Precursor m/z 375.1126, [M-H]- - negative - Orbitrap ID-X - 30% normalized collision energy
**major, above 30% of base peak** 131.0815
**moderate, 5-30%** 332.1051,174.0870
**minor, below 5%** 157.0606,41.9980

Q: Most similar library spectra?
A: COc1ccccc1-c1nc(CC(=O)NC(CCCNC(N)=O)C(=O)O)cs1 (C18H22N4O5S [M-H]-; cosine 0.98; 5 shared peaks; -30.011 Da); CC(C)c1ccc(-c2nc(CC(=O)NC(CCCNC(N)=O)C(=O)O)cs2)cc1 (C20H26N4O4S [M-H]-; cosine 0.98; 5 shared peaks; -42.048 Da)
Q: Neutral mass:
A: 376.1205
Q: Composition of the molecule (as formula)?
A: C17H20N4O4S
Q: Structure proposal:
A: NC(=O)NCCCC(NC(=O)Cc1csc(-c2ccccc2)n1)C(=O)O
